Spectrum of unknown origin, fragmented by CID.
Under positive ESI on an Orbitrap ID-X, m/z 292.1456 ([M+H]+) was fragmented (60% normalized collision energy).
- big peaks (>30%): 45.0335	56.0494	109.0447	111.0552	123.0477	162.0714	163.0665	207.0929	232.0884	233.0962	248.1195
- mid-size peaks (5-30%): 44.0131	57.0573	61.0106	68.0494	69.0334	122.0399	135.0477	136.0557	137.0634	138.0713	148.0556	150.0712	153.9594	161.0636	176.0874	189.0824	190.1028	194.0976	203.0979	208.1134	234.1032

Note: [M+H]+ assumed; M = 292.1456 - 1.0073 = 291.1383 Da.
The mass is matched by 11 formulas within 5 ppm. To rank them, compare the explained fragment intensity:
C15H18FN3O2 +0.1 ppm, 96%
C16H22NO2P -1.7 ppm, 52%
C10H19ClFN7 +3.0 ppm, 51%
C18H17N3O +4.0 ppm, 43%
Only C15H18FN3O2 explains m/z 111.0552, assigning it to C5H7N2O+; C16H22NO2P does not.
Final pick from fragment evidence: C15H18FN3O2, at +0.1 ppm, RDBE 8.
What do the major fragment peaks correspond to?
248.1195 C13H15FN3O+, loss of C2H4O
232.0884 C12H11FN3O+, loss of C3H8O
207.0929 C11H12FN2O+, loss of C4H7NO
163.0665 C9H8FN2+, loss of C6H11NO2
162.0714 C10H9FN+, loss of C5H10N2O2
123.0477 C7H6FN+, loss of C8H13N2O2
111.0552 C5H7N2O+, loss of C10H12FNO
109.0447 C7H6F+, loss of C8H13N3O2; fluorobenzyl
56.0494 C3H6N+, loss of C12H13FN2O2
Fragment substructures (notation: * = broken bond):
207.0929 *c1ccc(C2=NNC(=O)CC2C)cc1F
111.0552 *C1=NNC(=O)CC1C
Identified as CC1CC(=O)NN=C1c1ccc(N2CCOCC2)c(F)c1 (molecular formula C15H18FN3O2).
